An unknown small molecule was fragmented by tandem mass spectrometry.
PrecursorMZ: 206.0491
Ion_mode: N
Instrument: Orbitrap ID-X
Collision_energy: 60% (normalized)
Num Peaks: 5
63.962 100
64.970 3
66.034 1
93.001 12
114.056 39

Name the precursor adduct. [M-H]-. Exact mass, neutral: 207.0565. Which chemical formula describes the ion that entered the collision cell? C7H12NO4S-. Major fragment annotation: 114.056 C5H8NO2-, 93.001 C2H5O2S-, 63.962 O2S-. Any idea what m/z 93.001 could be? C2H5O2S-. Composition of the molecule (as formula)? C7H13NO4S. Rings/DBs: 2. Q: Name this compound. N-(ethylsulfonyl)-DL-proline. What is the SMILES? CCS(=O)(=O)N1CCCC1C(=O)O.
